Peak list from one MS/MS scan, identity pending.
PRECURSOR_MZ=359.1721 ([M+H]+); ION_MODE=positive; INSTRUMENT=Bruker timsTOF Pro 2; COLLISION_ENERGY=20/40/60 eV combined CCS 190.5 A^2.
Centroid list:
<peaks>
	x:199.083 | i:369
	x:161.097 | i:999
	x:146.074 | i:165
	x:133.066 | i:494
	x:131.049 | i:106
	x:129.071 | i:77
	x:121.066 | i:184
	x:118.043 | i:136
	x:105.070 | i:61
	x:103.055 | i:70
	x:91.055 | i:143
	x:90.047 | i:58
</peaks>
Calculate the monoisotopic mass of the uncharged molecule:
358.1641
Parent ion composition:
C18H23N4O4+
Peak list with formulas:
199.083 C7H11N4O3+, 161.097 C11H13O+, 133.066 C9H9O+, 131.049 C9H7O+, 129.071 C10H9+, 121.066 C8H9O+, 118.043 C6H4N3+, 91.055 C7H7+
Determine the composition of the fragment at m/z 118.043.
C6H4N3+
How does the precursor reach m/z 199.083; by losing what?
C11H12O
Identify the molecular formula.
C18H22N4O4
Number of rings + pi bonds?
10
Identify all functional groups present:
amide; alcohol; methoxy; benzene ring
What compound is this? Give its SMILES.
C1(NC(=O)c2cn(C3COCC3O)nn2)(c2cccc(OC)c2)CCC1
